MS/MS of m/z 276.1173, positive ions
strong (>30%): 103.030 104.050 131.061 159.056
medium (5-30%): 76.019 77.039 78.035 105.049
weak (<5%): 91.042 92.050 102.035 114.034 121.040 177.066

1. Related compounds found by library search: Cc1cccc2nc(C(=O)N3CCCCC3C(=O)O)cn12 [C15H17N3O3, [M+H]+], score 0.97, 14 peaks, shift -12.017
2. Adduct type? [M+H]+
3. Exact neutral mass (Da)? 275.1092
4. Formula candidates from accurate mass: C14H17N3OS (+2.9 ppm), C13H22ClNOS (-3.8 ppm), C8H19F2N3O3S (-5.4 ppm); 26 CHNOPSFCl formulas within 10 ppm
5. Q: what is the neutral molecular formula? C14H17N3OS
6. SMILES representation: Cc1cccc2nc(C(=O)N3CCCSCC3)cn12
7. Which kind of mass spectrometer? Bruker timsTOF Pro 2
8. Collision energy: 60 eV
9. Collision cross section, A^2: 164.2
